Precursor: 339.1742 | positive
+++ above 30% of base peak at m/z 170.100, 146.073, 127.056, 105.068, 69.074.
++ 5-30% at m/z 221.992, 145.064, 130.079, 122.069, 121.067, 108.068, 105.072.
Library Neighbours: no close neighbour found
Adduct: [M+H]+
Formula: C17H26N2O3S
Fragments: 146.073 C10H10O+, 145.064 C10H9O+, 130.079 C10H10+, 127.056 C10H7+, 105.068 C8H9+
Smiles: COc1ccccc1C1(CNS(=O)(=O)N(C)C(C)C2CC2)CC1
Name: [(1-cyclopropylethyl)(methyl)sulfamoyl]({[1-(2-methoxyphenyl)cyclopropyl]methyl})amine
Instrument: Bruker timsTOF Pro 2
Collision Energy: 60 eV
Ccs: 252.9
